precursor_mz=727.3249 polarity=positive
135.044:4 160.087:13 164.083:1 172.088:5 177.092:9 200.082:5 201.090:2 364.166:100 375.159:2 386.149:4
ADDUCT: [2M+H]+
FORMULA: C21H21N3O3
FRAGMENTS: 364.166 C21H22N3O3+; 200.082 C11H10N3O+; 177.092 C11H13O2+; 172.088 C10H10N3+; 160.087 C9H10N3+; 135.044 C8H7O2+
SMILES: CC1(C)Cc2cccc(OCC(=O)Nc3ccc(-n4cccn4)cc3)c2O1
INSTRUMENT: Bruker timsTOF Pro 2
COLLISION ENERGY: 20/40/60 eV combined
CCS: 265.9
